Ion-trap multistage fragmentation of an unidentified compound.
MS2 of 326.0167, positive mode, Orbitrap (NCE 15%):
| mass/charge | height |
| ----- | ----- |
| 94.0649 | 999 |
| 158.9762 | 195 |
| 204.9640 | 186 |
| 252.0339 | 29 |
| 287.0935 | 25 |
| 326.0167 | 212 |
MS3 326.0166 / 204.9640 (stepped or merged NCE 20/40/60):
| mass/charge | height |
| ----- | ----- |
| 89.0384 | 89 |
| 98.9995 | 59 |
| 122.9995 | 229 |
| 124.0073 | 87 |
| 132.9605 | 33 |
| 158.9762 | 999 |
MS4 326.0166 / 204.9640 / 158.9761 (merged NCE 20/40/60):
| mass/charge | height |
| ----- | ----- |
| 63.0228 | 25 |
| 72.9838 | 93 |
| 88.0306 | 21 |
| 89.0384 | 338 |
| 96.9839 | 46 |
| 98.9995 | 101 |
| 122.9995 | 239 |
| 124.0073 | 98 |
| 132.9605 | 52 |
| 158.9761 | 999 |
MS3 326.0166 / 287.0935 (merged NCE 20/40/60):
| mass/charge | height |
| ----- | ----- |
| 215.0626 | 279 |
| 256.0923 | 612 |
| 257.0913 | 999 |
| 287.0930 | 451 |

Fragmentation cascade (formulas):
C15H14Cl2NOS+, minus C7H7NO gives C8H7Cl2S+, minus CH2S gives C7H5Cl2+
1. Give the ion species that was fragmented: [M+H]+
2. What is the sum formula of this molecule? C15H13Cl2NOS
3. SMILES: c1ccc(Cl)c(CSCC(=O)Nc2ccccc2)c1Cl
4. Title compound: 2-[(2,6-dichlorobenzyl)sulfanyl]-N-phenylacetamide
